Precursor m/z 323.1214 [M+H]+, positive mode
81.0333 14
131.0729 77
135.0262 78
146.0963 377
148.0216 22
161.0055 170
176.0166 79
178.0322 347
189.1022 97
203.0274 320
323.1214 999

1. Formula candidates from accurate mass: C19H18N2OS (+0.4 ppm), C11H14N8O4 (+1.0 ppm), C9H22ClF2N4O2P (+1.3 ppm), C17H20FO3P (+2.2 ppm), C7H18F3N6O3P (+3.5 ppm); 29 CHNOPSFCl formulas within 5 ppm
2. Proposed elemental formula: C19H18N2OS
3. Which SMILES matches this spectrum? Cc1cc(C)c(C=NNC(=O)c2csc3ccccc23)c(C)c1
4. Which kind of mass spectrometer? Orbitrap ID-X
5. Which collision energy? NCE 20%
